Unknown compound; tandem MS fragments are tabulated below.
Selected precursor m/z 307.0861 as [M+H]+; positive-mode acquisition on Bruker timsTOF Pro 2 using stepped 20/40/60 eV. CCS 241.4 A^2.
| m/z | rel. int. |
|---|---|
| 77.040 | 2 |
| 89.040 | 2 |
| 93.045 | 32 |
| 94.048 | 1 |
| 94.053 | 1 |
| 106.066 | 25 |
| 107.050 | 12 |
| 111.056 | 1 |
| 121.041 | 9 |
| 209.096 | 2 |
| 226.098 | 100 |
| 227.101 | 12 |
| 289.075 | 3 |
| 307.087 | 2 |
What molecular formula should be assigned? C13H14N4O3S
Output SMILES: c1(CS(N)(=O)=O)ccc(NC(=O)c2cnc(C)cn2)cc1
